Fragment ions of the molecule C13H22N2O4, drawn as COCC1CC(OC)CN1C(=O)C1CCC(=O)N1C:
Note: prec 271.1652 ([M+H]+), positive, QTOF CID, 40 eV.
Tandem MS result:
70.065 (2), 82.065 (6), 98.060 (100), 114.092 (9), 142.087 (5)
